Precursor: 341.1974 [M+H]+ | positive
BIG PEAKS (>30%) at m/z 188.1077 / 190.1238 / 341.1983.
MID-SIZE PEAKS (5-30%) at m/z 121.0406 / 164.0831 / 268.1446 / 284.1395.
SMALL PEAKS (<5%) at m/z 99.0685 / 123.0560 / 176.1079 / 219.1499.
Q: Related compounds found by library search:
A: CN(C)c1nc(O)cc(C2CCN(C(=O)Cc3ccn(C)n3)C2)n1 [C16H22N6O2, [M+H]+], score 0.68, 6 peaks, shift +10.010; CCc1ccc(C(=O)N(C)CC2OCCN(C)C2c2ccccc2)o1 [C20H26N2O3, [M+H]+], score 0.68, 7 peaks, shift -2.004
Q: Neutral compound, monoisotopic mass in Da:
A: 340.1899
Q: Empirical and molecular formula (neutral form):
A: C19H24N4O2
Q: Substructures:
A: amide; tertiary amine; benzene ring; morpholine
Q: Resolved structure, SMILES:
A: Cc1nnccc1C(=O)N(C)CC1OCCN(C)C1c1ccccc1
Q: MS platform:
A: Bruker timsTOF Pro 2
Q: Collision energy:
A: 20 eV
Q: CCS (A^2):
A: 182.3
